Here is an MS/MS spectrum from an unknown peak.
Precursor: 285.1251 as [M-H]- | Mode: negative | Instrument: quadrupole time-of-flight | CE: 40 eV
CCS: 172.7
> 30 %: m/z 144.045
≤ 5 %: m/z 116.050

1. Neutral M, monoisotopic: 286.1317
2. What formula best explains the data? C16H18N2O3
3. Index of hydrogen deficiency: 9
4. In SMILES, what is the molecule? CC1(NC(=O)c2cc3ccccc3c(=O)[nH]2)CCOCC1
